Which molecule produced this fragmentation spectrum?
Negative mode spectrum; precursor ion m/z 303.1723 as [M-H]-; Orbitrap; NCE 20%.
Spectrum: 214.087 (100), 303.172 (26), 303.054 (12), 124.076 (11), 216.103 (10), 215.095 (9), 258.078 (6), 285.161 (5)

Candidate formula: C17H24N2O3
Proposed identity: 2-(4-ethyl-3-oxo-2-morpholinyl)-N-(4-isopropylphenyl)acetamide
Structure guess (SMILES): CCN1CCOC(CC(=O)Nc2ccc(C(C)C)cc2)C1=O
